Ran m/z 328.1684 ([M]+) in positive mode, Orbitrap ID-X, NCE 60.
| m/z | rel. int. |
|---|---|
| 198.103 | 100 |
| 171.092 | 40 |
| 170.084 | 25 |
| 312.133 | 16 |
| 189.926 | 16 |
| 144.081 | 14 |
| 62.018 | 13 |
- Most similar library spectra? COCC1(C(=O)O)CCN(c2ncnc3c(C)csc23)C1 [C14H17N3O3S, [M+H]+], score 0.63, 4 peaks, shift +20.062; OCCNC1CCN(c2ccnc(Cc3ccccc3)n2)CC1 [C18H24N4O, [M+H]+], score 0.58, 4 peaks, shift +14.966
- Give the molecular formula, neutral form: C21H20N4
- Compound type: Organoheterocyclic compounds > Indoles and derivatives > Tryptamines and derivatives
- Present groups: aniline nitrogen, benzene ring, pyridine, indole
- Name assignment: Serdemetan
- Annotated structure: C(CNc1ccc(Nc2ccncc2)cc1)c1c[nH]c2ccccc12
